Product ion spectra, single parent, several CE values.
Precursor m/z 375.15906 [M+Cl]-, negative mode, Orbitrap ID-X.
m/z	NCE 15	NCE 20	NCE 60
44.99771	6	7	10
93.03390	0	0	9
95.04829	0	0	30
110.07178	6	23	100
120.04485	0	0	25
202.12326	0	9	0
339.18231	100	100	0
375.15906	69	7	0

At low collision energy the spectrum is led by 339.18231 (C19H23N4O2-); at high energy, 110.07178 (C5H8N3-) takes over.
- Annotate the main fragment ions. 339.18231 C19H23N4O2-, 120.04485 C7H6NO-, 110.07178 C5H8N3-, 95.04829 C4H5N3-
- What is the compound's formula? C19H24N4O2
- Which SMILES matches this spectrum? Cc1cc(NC(=O)NC2CC3(CCCC3)Oc3ccccc32)n(C)n1
